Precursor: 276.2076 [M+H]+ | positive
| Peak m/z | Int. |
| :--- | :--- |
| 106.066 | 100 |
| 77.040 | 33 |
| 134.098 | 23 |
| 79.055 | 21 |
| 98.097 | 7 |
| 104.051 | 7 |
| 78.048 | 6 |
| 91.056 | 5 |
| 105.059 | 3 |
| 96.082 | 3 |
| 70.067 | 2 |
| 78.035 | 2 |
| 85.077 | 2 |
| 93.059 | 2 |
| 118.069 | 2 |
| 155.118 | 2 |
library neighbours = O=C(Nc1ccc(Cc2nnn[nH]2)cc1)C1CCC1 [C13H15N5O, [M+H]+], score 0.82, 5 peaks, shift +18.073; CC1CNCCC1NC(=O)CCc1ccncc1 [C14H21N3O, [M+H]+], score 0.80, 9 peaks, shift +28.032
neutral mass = 275.1998
formula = C16H25N3O
precursor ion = C16H26N3O+
fragments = 134.098 C9H12N+, 106.066 C7H8N+, 77.040 C6H5+
smiles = CCN(CC(=O)NC1CCCN(C)C1)c1ccccc1
instrument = Bruker timsTOF Pro 2
collision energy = 60 eV
ccs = 167.0
